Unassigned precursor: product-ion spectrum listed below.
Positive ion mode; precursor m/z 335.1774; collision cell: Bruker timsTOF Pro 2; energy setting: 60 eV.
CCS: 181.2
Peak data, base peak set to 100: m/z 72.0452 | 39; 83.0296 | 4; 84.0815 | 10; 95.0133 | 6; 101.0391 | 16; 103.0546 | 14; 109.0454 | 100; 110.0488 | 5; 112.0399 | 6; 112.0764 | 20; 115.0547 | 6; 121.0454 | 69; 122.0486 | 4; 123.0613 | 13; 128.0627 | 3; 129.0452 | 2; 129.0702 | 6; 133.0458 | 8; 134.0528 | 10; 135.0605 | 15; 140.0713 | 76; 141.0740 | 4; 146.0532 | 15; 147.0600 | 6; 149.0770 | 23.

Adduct [M+H]+ -> M = 335.1774 - 1.0073 = 334.1701 Da
Candidate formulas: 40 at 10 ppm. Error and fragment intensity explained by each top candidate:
C18H23FN2O3 +2.6 ppm, 98%
C12H24FN6O2P +5.6 ppm, 90%
C11H20F2N8O2 +7.2 ppm, 91%
Taking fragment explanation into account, C18H23FN2O3 ranks highest (+2.6 ppm; RDBE 8).
So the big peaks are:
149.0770 C10H10F+, loss of C8H14N2O3
121.0454 C8H6F+, loss of C10H18N2O3
112.0764 C6H10NO+, loss of C12H14FNO2
109.0454 C7H6F+, loss of C11H18N2O3; fluorobenzyl
72.0452 C3H6NO+, loss of C15H18FNO2
Fragment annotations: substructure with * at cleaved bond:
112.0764 *C1CC1C(=O)N(C)C
72.0452 *C(=O)N(C)C
Correct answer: CN(C)C(=O)C1CC1C(=O)NC1(c2ccc(F)cc2)CCOCC1 with formula C18H23FN2O3
